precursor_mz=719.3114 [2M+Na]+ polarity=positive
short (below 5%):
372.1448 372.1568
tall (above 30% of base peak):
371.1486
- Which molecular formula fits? C17H21FN4O3
- Unsaturation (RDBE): 9
- MS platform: Bruker timsTOF Pro 2
- CE: 20 eV
- CCS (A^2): 256.6
